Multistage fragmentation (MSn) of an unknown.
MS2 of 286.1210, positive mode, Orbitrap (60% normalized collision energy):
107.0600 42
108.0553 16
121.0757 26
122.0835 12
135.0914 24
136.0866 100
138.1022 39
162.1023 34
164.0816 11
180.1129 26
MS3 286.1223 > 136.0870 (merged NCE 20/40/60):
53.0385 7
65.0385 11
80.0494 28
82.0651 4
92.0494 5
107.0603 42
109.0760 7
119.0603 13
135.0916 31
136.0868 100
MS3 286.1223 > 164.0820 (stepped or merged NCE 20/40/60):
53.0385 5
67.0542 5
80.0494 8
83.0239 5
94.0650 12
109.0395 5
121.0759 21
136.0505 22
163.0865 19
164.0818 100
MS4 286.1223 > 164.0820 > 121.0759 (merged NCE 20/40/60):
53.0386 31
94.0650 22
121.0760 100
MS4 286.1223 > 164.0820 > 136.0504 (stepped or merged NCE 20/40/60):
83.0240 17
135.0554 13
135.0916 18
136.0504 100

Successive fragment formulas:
C12H20N3O3S+ -(C5H10O3S)-> C7H10N3+
C12H20N3O3S+ -(C4H10O2S)-> C8H10N3O+ -(CHNO)-> C7H9N2+
C12H20N3O3S+ -(C4H10O2S)-> C8H10N3O+ -(C2H4)-> C6H6N3O+
So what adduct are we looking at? [M+H]+. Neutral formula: C12H19N3O3S. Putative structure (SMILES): CC(C)S(=O)(=O)CC(=O)Nc1c2c(nn1C)CCC2.
